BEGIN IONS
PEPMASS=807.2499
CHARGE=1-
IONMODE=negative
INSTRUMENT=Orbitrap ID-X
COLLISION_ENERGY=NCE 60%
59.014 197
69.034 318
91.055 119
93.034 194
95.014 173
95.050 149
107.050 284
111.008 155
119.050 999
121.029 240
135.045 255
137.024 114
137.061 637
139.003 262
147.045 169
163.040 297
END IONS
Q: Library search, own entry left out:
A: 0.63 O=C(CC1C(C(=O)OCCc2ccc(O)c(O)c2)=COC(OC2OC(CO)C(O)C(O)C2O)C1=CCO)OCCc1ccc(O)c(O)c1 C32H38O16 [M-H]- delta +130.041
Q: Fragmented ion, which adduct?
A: [M-H]-
Q: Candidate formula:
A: C41H44O17
Q: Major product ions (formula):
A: 163.040 C9H7O3-; 139.003 C6H3O4-; 137.061 C8H9O2-; 135.045 C8H7O2-; 121.029 C7H5O2-; 119.050 C8H7O-; 107.050 C7H7O-; 69.034 C4H5O-
Q: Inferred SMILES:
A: O=C(C=Cc1ccccc1)OCC=C1C(OC2OC(CO)C(O)C(O)C2O)OC=C(C(=O)OCCc2ccc(O)c(O)c2)C1CC(=O)OCCc1ccc(O)c(O)c1
